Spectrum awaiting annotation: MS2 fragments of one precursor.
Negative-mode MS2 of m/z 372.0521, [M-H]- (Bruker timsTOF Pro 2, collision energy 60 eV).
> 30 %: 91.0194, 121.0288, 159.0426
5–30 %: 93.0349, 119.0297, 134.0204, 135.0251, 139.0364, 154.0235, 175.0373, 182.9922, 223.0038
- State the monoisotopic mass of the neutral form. 373.0596
- Precursor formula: C16H13F3NO4S-
- Main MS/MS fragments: 159.0426 C8H6F3-, 139.0364 C8H5F2-, 121.0288 C7H5O2-, 93.0349 C6H5O-, 91.0194 C6H3O-
- Which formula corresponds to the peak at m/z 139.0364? C8H5F2-
- How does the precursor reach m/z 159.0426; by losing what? C8H7NO4S
- Elemental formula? C16H14F3NO4S
- From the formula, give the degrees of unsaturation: 9
- What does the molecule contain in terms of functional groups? sulfonamide; benzene ring; trifluoromethyl
- Elucidated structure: c1cc(S(=O)(=O)NCc2cccc3c2OCO3)ccc1CC(F)(F)F
